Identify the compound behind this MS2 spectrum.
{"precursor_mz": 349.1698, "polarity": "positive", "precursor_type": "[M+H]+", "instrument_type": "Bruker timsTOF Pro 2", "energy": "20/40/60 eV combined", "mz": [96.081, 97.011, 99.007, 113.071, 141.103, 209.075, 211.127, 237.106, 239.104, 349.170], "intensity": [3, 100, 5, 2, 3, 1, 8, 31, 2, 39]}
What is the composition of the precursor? C17H25N4O2S+. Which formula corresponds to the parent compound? C17H24N4O2S. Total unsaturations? 8. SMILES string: Cc1cc(CNC(=O)NCC2CCCN(Cc3cccs3)C2)no1.
